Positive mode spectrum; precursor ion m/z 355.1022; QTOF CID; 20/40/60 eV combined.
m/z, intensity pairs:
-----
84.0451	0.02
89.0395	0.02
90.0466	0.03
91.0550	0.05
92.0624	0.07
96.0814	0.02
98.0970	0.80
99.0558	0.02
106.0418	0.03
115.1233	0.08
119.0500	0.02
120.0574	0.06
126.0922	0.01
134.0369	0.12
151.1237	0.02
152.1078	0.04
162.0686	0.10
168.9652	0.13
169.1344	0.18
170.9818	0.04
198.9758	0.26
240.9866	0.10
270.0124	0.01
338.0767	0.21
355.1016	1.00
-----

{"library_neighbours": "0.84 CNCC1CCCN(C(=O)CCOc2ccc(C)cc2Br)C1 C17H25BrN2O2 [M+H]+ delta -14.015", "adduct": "[M+H]+", "neutral_mass": "354.0943", "formula": "C16H23BrN2O2", "precursor_ion": "C16H24BrN2O2+", "smiles": "Cc1ccc(OCCC(=O)N2CCC(N)CC2C)c(Br)c1"}
